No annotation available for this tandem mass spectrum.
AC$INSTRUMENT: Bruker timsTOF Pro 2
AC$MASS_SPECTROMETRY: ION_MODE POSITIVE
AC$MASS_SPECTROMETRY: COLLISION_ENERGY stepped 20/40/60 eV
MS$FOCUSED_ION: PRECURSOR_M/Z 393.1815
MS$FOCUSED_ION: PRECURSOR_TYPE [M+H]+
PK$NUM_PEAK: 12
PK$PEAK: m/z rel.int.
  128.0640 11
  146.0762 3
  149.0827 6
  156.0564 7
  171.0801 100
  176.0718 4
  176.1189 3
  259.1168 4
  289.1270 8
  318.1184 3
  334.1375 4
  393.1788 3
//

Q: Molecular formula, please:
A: C23H24N2O4
Q: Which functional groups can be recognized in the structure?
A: amide; methoxy; benzene ring
Q: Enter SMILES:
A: COc1ccc2cc(CN(C)C(=O)CNC(=O)COc3ccccc3)ccc2c1
